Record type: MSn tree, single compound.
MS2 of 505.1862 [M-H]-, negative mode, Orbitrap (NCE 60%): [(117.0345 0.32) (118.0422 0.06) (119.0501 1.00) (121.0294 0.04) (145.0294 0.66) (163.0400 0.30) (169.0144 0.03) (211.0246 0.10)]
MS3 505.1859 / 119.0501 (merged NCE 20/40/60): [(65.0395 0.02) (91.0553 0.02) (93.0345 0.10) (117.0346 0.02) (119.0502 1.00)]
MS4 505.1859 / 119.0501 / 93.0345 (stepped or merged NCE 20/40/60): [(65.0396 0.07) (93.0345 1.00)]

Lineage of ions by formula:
C29H29O8-, minus C21H22O7 gives C8H7O-, minus C2H2 gives C6H5O-
- Formula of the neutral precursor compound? C29H30O8
- Which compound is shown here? Lariciresinol p-coumarate
- What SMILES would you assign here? COc1cc(CC2COC(c3ccc(O)c(OC)c3)C2COC(=O)C=Cc2ccc(O)cc2)ccc1O
